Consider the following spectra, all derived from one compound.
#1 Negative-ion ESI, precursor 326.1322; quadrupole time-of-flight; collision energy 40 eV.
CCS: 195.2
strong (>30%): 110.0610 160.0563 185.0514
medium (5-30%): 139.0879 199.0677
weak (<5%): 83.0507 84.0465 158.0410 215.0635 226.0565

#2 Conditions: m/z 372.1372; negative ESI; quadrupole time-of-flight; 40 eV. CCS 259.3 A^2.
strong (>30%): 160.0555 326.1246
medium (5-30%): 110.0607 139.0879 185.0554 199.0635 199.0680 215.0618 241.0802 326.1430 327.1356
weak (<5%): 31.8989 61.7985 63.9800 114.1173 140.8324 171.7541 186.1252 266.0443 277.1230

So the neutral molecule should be 327.1395 from 326.1322 as [M-H]-; 327.1390 from 372.1372 as [M+HCOO]-.
formula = C18H18FN3O2
fragments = from the [M+HCOO]- precursor, 241.0802 C14H10FN2O-; 199.0680 C12H8FN2-; 160.0555 C10H7FN-; 139.0879 C7H11N2O-; 110.0607 C6H8NO-
smiles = O=C(NC1CN(C(=O)c2c[nH]cc2-c2ccc(F)cc2)C1)C1CC1
name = N-{1-[4-(4-fluorophenyl)-1H-pyrrole-3-carbonyl]azetidin-3-yl}cyclopropanecarboxamide
